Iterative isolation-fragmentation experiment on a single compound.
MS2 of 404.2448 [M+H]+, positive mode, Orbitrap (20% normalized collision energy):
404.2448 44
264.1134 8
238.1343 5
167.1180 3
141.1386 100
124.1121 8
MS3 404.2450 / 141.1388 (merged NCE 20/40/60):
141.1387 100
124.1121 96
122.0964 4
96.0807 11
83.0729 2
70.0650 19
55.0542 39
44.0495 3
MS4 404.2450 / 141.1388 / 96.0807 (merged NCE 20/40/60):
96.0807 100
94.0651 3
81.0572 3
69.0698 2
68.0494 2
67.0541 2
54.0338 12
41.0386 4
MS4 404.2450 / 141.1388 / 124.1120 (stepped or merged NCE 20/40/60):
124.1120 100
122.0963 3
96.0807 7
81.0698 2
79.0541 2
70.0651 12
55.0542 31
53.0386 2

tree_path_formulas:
C24H30N5O+, minus C16H13N3O gives C8H17N2+, minus C2H7N gives C6H10N+
C24H30N5O+, minus C16H13N3O gives C8H17N2+, minus H3N gives C8H14N+
{"formula": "C24H29N5O", "smiles": "O=C(NCc1cccc(Cn2cnc3ccccc32)c1)NC1CCN2CCCC2C1"}
